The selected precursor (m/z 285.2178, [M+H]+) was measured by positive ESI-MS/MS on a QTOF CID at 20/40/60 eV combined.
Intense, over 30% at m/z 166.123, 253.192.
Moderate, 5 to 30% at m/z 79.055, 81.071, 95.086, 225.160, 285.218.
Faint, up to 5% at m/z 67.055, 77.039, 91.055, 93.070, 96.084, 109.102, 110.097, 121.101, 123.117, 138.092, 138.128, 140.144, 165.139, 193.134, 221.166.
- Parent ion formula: C15H29N2O3+
- Any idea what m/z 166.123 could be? C10H16NO+
- Which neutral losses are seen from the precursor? CH4O (methanol) to 253.192
- Top-ranked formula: C15H28N2O3
- functional_groups: methoxy, urea, piperidine
- SMILES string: O=C(NC(COC)COC)N1CCC(C2CCC2)CC1
